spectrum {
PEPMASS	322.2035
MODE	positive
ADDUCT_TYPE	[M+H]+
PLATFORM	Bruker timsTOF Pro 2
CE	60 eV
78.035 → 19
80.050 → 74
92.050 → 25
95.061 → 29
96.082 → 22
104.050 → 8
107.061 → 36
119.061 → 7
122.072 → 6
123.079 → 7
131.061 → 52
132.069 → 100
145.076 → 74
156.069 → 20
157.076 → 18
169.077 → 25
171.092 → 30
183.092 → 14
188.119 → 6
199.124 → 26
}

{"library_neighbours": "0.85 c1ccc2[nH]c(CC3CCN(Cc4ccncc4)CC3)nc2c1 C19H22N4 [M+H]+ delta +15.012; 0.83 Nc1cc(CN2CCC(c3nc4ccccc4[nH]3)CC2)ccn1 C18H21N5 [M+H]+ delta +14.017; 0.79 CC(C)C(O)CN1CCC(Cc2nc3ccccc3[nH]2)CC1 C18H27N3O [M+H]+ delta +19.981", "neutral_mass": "321.1953", "formula": "C19H23N5", "fragments": "199.124 C13H15N2+, 171.092 C11H11N2+, 145.076 C9H9N2+, 132.069 C8H8N2+, 131.061 C8H7N2+, 107.061 C6H7N2+, 95.061 C5H7N2+, 80.050 C5H6N+", "smiles": "Nc1cc(CN2CCC(Cc3nc4ccccc4[nH]3)CC2)ccn1", "name": "4-({4-[(1H-1,3-benzodiazol-2-yl)methyl]piperidin-1-yl}methyl)pyridin-2-amine"}
